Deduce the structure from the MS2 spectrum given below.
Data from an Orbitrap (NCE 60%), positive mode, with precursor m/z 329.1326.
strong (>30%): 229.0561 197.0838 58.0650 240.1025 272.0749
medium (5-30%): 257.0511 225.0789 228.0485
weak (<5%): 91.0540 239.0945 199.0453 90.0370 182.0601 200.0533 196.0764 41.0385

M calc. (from [M+H]+): 329.1326 - 1.0073 = 328.1253 Da
Accurate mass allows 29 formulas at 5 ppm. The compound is C18H20N2O2S (+2.4 ppm, 10 rings plus double bonds).
Subformula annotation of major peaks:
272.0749 C15H14NO2S+, loss of C3H7N
257.0511 C14H11NO2S+, loss of C4H10N
240.1025 C15H14NO2+, loss of C3H7NS
229.0561 C13H11NOS+, loss of C5H10NO
225.0789 C14H11NO2+, loss of C4H10NS
197.0838 C13H11NO+, loss of C5H10NOS
58.0650 C3H8N+, loss of C15H13NO2S
Substructures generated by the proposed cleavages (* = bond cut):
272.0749 *Sc1c2cc(OC)ccc2nc2ccc(OC)cc12
240.1025 *c1c2cc(OC)ccc2nc2ccc(OC)cc12
58.0650 *CCCN
How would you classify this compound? Organoheterocyclic compounds > Quinolines and derivatives > Benzoquinolines
The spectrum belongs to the C18H20N2O2S compound COc1ccc2nc3ccc(OC)cc3c(SCCCN)c2c1.
